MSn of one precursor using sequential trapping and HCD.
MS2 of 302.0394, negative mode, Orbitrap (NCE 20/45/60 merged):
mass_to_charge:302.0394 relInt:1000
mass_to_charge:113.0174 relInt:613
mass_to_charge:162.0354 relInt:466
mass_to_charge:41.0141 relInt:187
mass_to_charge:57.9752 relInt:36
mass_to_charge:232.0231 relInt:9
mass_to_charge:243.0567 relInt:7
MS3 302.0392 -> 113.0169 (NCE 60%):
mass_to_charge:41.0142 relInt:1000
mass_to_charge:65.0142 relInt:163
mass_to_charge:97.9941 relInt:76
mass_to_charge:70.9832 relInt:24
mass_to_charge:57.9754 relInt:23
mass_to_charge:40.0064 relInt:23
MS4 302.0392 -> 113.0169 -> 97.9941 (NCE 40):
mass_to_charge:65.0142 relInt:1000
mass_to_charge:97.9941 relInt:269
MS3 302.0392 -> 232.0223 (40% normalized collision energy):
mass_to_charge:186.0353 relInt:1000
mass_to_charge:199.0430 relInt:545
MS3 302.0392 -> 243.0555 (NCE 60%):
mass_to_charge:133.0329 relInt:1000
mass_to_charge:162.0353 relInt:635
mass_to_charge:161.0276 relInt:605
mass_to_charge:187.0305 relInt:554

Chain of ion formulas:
C14H9FN3O2S- -(C10H4FNO2)-> C4H5N2S- -(CH3)-> C3H2N2S-
Adduct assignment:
[M-H]-
Formula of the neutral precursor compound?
C14H10FN3O2S
Suggested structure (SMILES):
Cc1cnc(NC(=O)c2c[nH]c3c(F)cccc3c2=O)s1
